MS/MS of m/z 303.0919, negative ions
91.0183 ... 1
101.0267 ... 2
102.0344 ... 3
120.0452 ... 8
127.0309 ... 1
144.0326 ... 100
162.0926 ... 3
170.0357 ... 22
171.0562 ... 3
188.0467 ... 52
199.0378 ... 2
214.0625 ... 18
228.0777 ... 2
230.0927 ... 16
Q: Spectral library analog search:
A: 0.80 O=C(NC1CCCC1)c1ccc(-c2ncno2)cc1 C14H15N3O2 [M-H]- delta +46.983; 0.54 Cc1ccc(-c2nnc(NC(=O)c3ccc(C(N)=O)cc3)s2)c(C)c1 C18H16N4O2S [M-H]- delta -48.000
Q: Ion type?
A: [M-H]-
Q: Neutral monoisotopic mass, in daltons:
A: 304.0994
Q: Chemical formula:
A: C14H16N4O2S
Q: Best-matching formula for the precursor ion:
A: C14H15N4O2S-
Q: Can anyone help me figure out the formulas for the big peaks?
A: 171.0562 C10H7N2O-; 144.0326 C8H4N2O-; 120.0452 C7H6NO-
Q: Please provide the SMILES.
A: Cc1nsc(NC(=O)c2ccc(C(=O)NC(C)C)cc2)n1
Q: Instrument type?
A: Bruker timsTOF Pro 2
Q: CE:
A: 60 eV
Q: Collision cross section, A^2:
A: 191.1
